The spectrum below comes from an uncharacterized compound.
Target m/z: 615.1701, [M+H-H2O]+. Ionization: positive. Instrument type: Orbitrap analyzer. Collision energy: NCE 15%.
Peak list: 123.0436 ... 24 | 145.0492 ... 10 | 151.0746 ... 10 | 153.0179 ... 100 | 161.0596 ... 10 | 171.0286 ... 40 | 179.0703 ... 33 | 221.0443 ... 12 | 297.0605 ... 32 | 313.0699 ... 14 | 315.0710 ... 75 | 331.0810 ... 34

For [M+H-H2O]+ the neutral molecule weighs 615.1701 + 17.0033 = 632.1734.
Searched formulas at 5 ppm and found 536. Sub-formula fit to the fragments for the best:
C24H33FN6O9S2 -0.1 ppm, 100%
C21H29ClF4N8O8 +0.1 ppm, 100%
C25H33ClN4O13 +0.2 ppm, 100%
C30H32O15 -1.2 ppm, 97%
Parsimony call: C30H32O15 (-1.2 ppm, RDBE 15) beats C25H33ClN4O13, which covers the fragments equally but needs more heteroatom kinds.
Fragment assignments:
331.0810 C17H15O7+, loss of C13H16O7
315.0710 C13H15O9+, loss of C17H16O5
297.0605 C13H13O8+, loss of C17H18O6
179.0703 C10H11O3+, loss of C20H20O11
171.0286 C7H7O5+, loss of C23H24O9
153.0179 C7H5O4+, loss of C23H26O10
123.0436 C7H7O2+, loss of C23H24O12
Family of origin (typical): Paeoniaceae
We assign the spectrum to galloylpaeoniflorin, formula C30H32O15, SMILES CC12CC3(O)OC(O1)C1(COC(=O)c4ccccc4)C3CC21OC1OC(COC(=O)c2cc(O)c(O)c(O)c2)C(O)C(O)C1O.
